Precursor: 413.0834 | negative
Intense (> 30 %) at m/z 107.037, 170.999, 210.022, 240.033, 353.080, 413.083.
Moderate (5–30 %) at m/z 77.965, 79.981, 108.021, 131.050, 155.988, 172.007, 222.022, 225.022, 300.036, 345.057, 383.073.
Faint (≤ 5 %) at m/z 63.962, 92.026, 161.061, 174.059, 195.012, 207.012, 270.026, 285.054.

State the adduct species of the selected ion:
[M-H]-
Neutral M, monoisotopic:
414.0919
Formula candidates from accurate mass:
C17H22N2O6S2 (-3.0 ppm), C23H20F2OS2 (-4.1 ppm), C14H23O12P (-4.9 ppm); 127 CHNOPSFCl formulas within 5 ppm
What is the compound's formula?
C17H22N2O6S2
What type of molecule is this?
Benzenoids > Benzene and substituted derivatives
Resolved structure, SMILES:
S(=O)(=O)(c1ccc(OCC#CCO)cc1)N1CCSC(C)(C)C1C(=O)NO
Proposed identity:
Apratastat
MS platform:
Orbitrap ID-X
Collision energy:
NCE 20/30/60 merged
